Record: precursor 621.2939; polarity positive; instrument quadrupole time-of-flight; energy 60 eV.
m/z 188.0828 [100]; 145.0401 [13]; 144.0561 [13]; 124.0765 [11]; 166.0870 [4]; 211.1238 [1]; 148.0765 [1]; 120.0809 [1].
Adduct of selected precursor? [2M+H]+
Which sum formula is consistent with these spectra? C17H18N4O2
Assign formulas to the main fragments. 188.0828 C10H10N3O+; 145.0401 C8H5N2O+; 144.0561 C8H6N3+; 124.0765 C7H10NO+
Substructures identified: amide; benzene ring; morpholine; pyrazole
Top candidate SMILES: Cn1cccc1C1COCCN1C(=O)c1n[nH]c2ccccc12
